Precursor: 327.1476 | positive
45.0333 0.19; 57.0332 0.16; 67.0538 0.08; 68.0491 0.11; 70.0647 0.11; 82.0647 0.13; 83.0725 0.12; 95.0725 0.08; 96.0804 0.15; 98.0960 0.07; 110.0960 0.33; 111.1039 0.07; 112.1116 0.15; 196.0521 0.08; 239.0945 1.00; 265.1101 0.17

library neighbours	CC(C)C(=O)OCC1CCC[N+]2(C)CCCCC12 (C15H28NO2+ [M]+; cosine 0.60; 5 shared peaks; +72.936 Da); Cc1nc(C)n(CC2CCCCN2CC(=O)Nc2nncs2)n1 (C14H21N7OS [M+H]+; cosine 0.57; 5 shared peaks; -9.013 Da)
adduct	[M+H]+
formula	C16H23ClN2O3
fragments	265.1101 C14H18ClN2O+, 239.0945 C12H16ClN2O+, 110.0960 C7H12N+, 57.0332 C3H5O+, 45.0333 C2H5O+
smiles	Clc1cnccc1OCC1CCN(CC2COCCO2)CC1
name	3-chloro-4-({1-[(1,4-dioxan-2-yl)methyl]piperidin-4-yl}methoxy)pyridine
instrument	Orbitrap ID-X
collision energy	60% (normalized)
